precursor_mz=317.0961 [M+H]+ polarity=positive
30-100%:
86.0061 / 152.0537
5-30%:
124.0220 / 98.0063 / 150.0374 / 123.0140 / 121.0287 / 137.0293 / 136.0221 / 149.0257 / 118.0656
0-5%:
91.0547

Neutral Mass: 316.0882
Formula: C16H16N2O3S
Precursor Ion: C16H17N2O3S+
Fragments: 152.0537 C8H10NS+; 150.0374 C8H8NS+; 137.0293 C7H7NS+; 124.0220 C6H6NS+; 123.0140 C6H5NS+; 121.0287 C7H5O2+; 98.0063 C4H4NS+; 86.0061 C3H4NS+
Smiles: O=C(O)c1cccc(C(=O)NC2(c3nccs3)CCCC2)c1
Instrument: Bruker timsTOF Pro 2
Collision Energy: 60 eV
Ccs: 174.0
